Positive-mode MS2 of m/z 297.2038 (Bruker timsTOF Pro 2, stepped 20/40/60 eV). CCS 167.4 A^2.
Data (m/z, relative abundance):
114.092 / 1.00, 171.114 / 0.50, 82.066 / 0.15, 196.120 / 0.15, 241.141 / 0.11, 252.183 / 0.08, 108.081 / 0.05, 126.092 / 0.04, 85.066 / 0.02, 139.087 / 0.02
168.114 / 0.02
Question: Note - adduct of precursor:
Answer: [M+H]+
Question: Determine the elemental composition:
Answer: C13H24N6O2
Question: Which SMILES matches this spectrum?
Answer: COCC1(C(N)=O)CCCN1Cc1nnnn1C(C)(C)C
